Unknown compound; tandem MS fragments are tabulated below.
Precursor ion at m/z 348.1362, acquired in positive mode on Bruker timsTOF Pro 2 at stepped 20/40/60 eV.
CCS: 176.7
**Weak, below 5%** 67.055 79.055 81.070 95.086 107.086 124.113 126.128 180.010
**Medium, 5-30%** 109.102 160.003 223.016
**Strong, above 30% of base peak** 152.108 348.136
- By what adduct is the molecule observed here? [M+H]+
- What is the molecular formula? C15H20F3N3OS
- Structure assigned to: N-{2-[4-(trifluoromethyl)-1,3-thiazol-2-yl]ethyl}-octahydro-1H-indole-1-carboxamide
- Predicted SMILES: O=C(NCCc1nc(C(F)(F)F)cs1)N1CCC2CCCCC21
